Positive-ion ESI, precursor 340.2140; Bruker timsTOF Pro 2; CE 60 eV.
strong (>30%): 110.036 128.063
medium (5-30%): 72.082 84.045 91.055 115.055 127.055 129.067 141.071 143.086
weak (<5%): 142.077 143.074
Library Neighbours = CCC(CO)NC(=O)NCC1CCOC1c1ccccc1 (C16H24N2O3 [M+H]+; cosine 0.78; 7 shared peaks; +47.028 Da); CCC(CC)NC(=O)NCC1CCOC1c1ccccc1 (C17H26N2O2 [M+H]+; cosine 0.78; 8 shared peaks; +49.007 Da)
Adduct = [M+H]+
Candidate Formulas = C11H27ClFN9 (+1.5 ppm), C19H25N5O (+2.4 ppm), C17H30N3O2P (-2.5 ppm), C11H29N7O3S (+4.3 ppm), C15H31ClFN3O2 (-6.4 ppm); 21 CHNOPSFCl formulas within 10 ppm
Formula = C19H25N5O
Rdbe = 10
Smiles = Cn1cc(C(=O)N2CCC(c3ccccc3)(N3CCCC3)CC2)nn1
